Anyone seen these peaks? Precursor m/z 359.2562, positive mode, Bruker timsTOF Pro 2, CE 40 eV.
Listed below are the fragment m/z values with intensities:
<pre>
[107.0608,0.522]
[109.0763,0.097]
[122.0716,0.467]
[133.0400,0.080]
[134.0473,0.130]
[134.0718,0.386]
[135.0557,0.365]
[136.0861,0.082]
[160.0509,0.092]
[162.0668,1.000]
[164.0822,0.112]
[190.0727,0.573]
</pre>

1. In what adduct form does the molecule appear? [M+H]+
2. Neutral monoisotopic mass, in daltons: 358.2481
3. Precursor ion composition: C19H31N6O+
4. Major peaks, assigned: 190.0727 C8H8N5O+; 164.0822 C8H10N3O+; 162.0668 C8H8N3O+; 160.0509 C8H6N3O+
5. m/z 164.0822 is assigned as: C8H10N3O+
6. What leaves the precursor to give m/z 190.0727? C11H23N
7. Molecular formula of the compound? C19H30N6O
8. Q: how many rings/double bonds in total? 8
9. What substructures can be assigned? amide, pyrrolidine, pyrazole
10. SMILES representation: c1(C(=O)N2CCC(CC(C)(C)C)C2(C)C)nnn(-c2cnn(C)c2)c1C
